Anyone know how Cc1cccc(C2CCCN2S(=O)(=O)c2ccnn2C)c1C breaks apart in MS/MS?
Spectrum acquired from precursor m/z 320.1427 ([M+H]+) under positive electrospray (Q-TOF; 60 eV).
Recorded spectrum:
129.0707 100
144.0940 27
128.0626 26
119.0863 25
91.0547 22
105.0707 19
115.0551 16
143.0860 14
131.0861 13
117.0701 11
97.0401 10
116.0617 10
145.0071 9
142.0784 9
127.0547 7
81.0450 6
CCS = 169.0
